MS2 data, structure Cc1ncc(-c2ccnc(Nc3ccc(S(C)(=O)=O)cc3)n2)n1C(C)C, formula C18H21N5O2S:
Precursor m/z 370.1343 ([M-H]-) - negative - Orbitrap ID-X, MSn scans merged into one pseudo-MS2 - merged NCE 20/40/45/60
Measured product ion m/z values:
Mz = { 106.0408,116.0378,117.0457,132.0327,195.0228,248.0932,249.1010,250.1090,252.0881,291.1477,328.0858,370.1325 };
abundance = { 7,24,6,9,34,13,37,7,6,6,51,100 };
ann = ["","","","","","C14H10N5-","","C14H12N5-","","C17H17N5-","C15H14N5O2S-","C18H20N5O2S-"]
